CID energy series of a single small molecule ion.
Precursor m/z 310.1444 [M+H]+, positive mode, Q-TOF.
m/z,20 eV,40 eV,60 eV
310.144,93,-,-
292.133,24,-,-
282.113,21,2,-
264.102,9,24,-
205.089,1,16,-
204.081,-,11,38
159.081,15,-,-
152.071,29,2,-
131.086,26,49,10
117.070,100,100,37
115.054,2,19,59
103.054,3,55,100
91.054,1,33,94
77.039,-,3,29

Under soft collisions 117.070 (C9H9+) leads; under hard collisions 103.054 (C8H7+) leads.
FRAGMENTS	292.133 C19H18NO2+, 282.113 C17H16NO3+, 264.102 C17H14NO2+, 205.089 C15H11N+, 204.081 C15H10N+, 159.081 C11H11O+, 152.071 C8H10NO2+, 131.086 C10H11+
FORMULA	C19H19NO3
SMILES	COC(=O)c1ccc(NC(=O)C2(c3ccccc3)CCC2)cc1
